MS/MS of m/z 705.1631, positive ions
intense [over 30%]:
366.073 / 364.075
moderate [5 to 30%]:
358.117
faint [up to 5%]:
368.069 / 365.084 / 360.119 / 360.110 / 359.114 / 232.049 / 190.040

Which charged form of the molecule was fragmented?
[2M+Na]+
Identify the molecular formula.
C16H20ClNO3S
Identify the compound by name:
N-(5-chloro-2,3-dihydro-1H-inden-1-yl)-2-(cyclopentanesulfonyl)acetamide
Structure, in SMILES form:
O=S(=O)(CC(=O)NC1CCc2cc(Cl)ccc21)C1CCCC1
Instrument:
Bruker timsTOF Pro 2
Collision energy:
40 eV
